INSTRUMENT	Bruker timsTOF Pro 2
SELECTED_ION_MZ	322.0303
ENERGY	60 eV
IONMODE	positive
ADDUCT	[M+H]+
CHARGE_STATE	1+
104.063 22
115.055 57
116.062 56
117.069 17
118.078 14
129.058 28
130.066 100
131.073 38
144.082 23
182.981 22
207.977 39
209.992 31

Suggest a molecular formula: C12H12BrN5O. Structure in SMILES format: O=C(Cn1cnnn1)N1CCc2cccc(Br)c2C1.
